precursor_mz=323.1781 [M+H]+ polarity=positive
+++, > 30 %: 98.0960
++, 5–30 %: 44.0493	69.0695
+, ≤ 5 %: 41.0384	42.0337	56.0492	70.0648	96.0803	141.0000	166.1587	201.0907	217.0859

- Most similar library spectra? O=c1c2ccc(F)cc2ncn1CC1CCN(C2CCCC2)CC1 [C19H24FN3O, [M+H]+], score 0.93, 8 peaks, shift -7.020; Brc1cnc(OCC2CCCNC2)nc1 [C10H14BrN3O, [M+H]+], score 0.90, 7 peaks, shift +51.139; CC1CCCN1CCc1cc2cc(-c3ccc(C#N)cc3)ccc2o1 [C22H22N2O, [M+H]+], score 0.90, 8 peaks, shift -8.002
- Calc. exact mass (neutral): 322.1715
- Which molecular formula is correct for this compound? C17H26N2O2S
- Label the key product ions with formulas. 98.0960 C6H12N+, 69.0695 C5H9+, 44.0493 C2H6N+
- Degree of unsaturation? 6
- Annotated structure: O=S(=O)(NCC1CCN(C2CCCC2)CC1)c1ccccc1
- Which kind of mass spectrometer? Orbitrap ID-X
- CE: NCE 60%
